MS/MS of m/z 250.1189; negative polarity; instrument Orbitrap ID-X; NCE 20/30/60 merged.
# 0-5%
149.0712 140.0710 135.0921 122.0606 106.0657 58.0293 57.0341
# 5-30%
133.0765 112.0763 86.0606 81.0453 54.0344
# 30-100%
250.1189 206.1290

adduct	[M-H]-
candidate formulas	C10H19F2N3S (-2.4 ppm), C12H17N3O3 (-3.2 ppm), C12H20ClF2N (+3.8 ppm); 4 CHNOPSFCl formulas within 5 ppm
formula	C12H17N3O3
smiles	CCN1C(=O)CCC(C(=O)O)C1c1cnn(C)c1
name	1-ethyl-2-(1-methyl-1H-pyrazol-4-yl)-6-oxopiperidine-3-carboxylic acid
